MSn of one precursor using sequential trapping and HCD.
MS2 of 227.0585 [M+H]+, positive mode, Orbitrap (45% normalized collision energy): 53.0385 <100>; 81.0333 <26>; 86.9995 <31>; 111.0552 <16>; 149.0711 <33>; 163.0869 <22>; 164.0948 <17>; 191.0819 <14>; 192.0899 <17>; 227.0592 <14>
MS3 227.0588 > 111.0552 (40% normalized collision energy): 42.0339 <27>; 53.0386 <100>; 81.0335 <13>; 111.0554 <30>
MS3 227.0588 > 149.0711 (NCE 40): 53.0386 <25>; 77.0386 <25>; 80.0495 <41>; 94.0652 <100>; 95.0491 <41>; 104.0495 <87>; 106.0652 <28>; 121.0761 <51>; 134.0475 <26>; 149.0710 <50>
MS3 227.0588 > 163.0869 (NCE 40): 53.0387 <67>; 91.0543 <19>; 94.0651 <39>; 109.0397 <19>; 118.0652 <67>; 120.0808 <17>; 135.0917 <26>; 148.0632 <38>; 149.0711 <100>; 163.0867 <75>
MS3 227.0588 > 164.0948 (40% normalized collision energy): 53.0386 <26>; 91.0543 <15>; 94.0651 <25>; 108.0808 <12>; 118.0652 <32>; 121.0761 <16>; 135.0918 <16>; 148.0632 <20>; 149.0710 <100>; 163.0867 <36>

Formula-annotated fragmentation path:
C10H12ClN2O2+ -(C2H3ClO)-> C8H9N2O+
C10H12ClN2O2+ -(CHClO)-> C9H11N2O+
C10H12ClN2O2+ -(CClO)-> C9H12N2O+
Formula: C10H11ClN2O2
Smiles: c1(=O)c(C)c(CCl)n2c(C)c(C)c(=O)n12
Name: Monochlorobimane
